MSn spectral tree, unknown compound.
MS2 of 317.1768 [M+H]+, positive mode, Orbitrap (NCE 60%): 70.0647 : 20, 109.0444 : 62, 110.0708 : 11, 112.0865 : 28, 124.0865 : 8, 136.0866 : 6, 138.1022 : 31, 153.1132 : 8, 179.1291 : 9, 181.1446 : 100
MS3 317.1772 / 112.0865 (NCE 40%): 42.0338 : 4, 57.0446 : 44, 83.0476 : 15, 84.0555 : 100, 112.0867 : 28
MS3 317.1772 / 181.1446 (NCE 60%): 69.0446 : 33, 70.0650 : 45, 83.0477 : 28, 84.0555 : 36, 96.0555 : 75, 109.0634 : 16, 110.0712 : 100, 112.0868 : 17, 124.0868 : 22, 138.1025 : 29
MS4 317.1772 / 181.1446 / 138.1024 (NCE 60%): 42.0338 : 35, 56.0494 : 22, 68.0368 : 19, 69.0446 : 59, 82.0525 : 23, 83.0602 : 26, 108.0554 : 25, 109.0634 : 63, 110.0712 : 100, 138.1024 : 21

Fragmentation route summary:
C17H22FN4O+, minus C12H12FNO gives C5H10N3+
C17H22FN4O+, minus C8H5FO gives C9H17N4+, minus C2H5N gives C7H12N3+
Q: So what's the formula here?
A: C17H21FN4O
Q: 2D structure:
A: CCn1ccnc1N1CCN(C(=O)Cc2ccc(F)cc2)CC1
